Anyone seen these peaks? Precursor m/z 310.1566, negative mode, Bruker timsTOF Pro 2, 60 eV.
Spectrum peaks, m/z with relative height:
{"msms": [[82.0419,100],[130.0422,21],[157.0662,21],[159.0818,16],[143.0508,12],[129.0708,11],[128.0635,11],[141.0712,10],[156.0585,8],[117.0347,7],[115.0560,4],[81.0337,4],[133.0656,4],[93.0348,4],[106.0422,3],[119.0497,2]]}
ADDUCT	[M-H]-
FORMULA	C18H21N3O2
SMILES	CCCn1nccc1NC(=O)C1CC12CCOc1ccccc12
NAME	N-(1-propyl-1H-pyrazol-5-yl)-2,3-dihydrospiro[1-benzopyran-4,1'-cyclopropane]-3'-carboxamide
